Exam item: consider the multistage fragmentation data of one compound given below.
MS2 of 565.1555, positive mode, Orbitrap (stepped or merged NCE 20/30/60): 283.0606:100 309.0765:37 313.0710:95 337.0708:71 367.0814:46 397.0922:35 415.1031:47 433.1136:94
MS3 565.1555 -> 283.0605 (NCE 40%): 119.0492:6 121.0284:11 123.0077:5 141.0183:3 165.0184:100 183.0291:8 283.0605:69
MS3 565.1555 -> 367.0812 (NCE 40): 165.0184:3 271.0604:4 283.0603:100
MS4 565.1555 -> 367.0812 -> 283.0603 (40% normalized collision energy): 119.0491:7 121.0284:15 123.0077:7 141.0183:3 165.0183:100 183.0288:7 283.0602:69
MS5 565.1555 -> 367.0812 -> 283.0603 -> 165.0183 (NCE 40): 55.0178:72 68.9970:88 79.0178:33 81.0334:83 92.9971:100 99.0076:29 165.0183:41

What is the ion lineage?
C26H29O14+ -(C10H18O9)-> C16H11O5+
C26H29O14+ -(C6H14O7)-> C20H15O7+ -(C4H4O2)-> C16H11O5+
Name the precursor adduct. [M+H]+. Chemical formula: C26H28O14. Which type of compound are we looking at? Flavonoid glycosides. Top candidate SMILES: O=c1cc(-c2ccc(O)cc2)oc2cc(O)c(C3OC(CO)C(O)C(O)C3OC3OCC(O)C(O)C3O)c(O)c12. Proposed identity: Isovitexin 2''-O-arabinoside.
